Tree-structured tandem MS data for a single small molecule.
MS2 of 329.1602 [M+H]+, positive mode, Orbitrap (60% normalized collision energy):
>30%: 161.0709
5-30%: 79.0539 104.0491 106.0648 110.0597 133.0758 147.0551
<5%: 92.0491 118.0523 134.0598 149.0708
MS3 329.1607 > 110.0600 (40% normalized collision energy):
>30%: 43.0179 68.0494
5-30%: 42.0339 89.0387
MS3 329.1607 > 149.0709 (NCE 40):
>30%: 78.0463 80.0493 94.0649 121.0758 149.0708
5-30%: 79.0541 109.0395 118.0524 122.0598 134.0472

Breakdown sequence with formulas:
C17H21N4O3+ -(C11H13N3O2)-> C6H8NO+
C17H21N4O3+ -(C9H12N2O2)-> C8H9N2O+
{"formula": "C17H20N4O3", "smiles": "Cc1noc(C)c1CCC(=O)NCc1ccc(-c2ccnn2C)o1"}
